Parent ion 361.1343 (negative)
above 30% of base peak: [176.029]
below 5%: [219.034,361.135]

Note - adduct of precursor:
[M-H]-
Top-ranked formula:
C17H22N4O3S
Fragment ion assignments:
219.034 C9H7N4OS-; 176.029 C8H6N3S-
Total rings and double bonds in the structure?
9
Resolved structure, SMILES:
CCC(CC)(CC(=O)OC)NC(=O)Nc1nc(-c2ccccc2)ns1
Molecule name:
methyl 3-ethyl-3-{[(3-phenyl-1,2,4-thiadiazol-5-yl)carbamoyl]amino}pentanoate
Instrument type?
Bruker timsTOF Pro 2
Energy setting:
20/40/60 eV combined
CCS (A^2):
189.8
